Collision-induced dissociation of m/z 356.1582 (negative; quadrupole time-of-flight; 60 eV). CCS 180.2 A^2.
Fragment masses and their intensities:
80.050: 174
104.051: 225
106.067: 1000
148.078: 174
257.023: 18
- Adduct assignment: [M-H]-
- Which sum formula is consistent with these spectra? C17H22F3N3O2
- SMILES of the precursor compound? CC(=O)Nc1ccc(C)c(C(=O)NCC2CCN(CC(F)(F)F)C2)c1
- Name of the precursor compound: 5-acetamido-2-methyl-N-{[1-(2,2,2-trifluoroethyl)pyrrolidin-3-yl]methyl}benzamide
